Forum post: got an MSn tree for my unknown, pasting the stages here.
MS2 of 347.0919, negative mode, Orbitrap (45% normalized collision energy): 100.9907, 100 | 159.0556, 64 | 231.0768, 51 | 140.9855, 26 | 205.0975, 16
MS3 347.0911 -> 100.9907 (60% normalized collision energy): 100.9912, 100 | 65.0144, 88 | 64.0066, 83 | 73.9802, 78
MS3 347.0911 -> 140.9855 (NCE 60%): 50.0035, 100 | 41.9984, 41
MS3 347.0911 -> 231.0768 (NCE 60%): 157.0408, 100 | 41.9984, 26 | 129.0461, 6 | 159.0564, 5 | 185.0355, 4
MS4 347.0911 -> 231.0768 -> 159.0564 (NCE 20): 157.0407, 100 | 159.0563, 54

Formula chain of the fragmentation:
C16H16ClN4O3- -(C13H14N2O3)-> C3H2ClN2-
C16H16ClN4O3- -(C11H14N2O2)-> C5H2ClN2O-
C16H16ClN4O3- -(C4H5ClN2)-> C12H11N2O3- -(C3H4O2)-> C9H7N2O-
{"adduct": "[M-H]-", "formula": "C16H17ClN4O3", "smiles": "COCC(=O)N1CCc2cc(NC(=O)Cn3cc(Cl)cn3)ccc21"}
